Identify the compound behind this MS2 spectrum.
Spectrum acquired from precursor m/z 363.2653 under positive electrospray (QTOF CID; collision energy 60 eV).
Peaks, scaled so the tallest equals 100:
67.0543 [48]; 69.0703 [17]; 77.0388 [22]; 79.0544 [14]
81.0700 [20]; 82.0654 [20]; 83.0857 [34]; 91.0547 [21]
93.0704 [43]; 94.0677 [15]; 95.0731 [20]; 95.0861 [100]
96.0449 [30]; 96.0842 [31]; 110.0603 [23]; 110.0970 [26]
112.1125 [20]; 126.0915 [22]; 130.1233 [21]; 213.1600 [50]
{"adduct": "[M+H]+", "formula": "C21H34N2O3", "groups": "alcohol; urea; benzene ring; pyrrolidine", "smiles": "CC(COc1ccc(C(C)(C)C)cc1)NC(=O)N1CC(C)C(C)(CO)C1"}
